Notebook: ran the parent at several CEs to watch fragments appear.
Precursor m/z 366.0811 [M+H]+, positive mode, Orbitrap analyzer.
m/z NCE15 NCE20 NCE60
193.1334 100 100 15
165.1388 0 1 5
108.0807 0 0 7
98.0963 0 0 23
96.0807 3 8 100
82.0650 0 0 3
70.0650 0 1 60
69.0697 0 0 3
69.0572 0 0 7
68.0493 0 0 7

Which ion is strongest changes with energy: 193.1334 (C11H17N2O+) at the low end, 96.0807 (C6H10N+) at the high end.
Formula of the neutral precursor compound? C16H20BrN3O2. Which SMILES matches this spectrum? O=C1C(N2CCC(Oc3ccncc3Br)C2)CCN1C1CC1. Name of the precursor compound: 3-[(3-bromopyridin-4-yl)oxy]-1'-cyclopropyl-[1,3'-bipyrrolidine]-2'-one.
